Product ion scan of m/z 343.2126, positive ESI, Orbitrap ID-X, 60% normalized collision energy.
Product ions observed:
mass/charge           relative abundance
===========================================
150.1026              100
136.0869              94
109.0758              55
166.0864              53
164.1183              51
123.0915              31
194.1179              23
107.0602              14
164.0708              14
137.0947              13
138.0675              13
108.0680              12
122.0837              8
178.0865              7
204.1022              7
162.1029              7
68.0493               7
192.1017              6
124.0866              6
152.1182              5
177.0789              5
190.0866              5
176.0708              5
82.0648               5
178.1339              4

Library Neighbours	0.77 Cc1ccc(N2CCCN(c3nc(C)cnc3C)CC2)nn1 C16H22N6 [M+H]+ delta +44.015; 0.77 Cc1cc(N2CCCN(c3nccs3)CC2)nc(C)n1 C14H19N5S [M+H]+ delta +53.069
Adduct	[M+H]+
Candidate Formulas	C15H31FO7 (-0.2 ppm), C19H26N4O2 (-0.7 ppm), C16H30ClF3N2 (+1.1 ppm), C10H28FN8O2P (-1.1 ppm), C11H28ClFN8O (-1.6 ppm); 17 CHNOPSFCl formulas within 5 ppm
Formula	C19H26N4O2
Smiles	COc1cc(OC)cc(N2CCCN(c3cc(C)nc(C)n3)CC2)c1
